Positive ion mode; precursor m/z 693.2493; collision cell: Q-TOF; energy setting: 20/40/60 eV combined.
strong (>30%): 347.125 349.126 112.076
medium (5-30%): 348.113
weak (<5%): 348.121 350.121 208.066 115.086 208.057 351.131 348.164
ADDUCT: [2M+H]+
NEUTRAL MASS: 346.1197
FORMULA: C17H19ClN4O2
PRECURSOR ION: C34H39Cl2N8O4+
SMILES: Cc1c(NC(=O)C2CCCC(=O)N2C)cnn1-c1cccc(Cl)c1
